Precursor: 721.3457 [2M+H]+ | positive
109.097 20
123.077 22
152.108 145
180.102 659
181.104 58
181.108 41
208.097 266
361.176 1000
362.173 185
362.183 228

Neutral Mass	360.1685
Formula	C19H24N2O5
Smiles	COc1cc(NC(=O)CN2C(=O)CC3(CCCCC3)C2=O)cc(OC)c1
Instrument	Bruker timsTOF Pro 2
Collision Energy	stepped 20/40/60 eV
Ccs	266.7
